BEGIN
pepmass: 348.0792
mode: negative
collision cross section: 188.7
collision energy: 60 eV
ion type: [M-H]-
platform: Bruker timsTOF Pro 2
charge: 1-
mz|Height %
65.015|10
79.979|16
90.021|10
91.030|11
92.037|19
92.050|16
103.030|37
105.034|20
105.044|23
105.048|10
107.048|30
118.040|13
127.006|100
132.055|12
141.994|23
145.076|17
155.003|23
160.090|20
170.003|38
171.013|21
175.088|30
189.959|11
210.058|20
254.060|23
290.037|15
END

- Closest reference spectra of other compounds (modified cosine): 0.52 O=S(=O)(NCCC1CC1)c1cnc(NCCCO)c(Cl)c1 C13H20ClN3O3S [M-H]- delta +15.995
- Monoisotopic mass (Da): 349.0863
- Anyone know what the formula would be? C13H20ClN3O4S
- Precursor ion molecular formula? C13H19ClN3O4S-
- Does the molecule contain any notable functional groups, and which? alcohol; sulfonamide; pyridine; aryl chloride
- Structural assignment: O=S(=O)(NCC1CCOC1)c1cnc(NCCCO)c(Cl)c1
